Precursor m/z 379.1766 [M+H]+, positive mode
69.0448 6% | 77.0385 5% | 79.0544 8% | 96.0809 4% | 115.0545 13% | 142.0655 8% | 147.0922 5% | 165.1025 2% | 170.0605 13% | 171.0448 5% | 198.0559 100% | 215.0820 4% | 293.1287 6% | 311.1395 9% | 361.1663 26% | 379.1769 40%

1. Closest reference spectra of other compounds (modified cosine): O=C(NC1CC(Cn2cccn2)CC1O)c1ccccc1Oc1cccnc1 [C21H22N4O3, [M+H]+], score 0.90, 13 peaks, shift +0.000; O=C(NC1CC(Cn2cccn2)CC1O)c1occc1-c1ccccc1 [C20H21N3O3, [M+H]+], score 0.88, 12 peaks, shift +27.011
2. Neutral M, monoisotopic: 378.1692
3. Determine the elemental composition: C21H22N4O3
4. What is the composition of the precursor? C21H23N4O3+
5. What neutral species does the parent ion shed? H2O (water) to 361.1663
6. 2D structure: O=C(NC1CC(Cn2cccn2)CC1O)c1ccncc1Oc1ccccc1
7. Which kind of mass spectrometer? Bruker timsTOF Pro 2
8. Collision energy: stepped 20/40/60 eV
9. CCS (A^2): 191.6
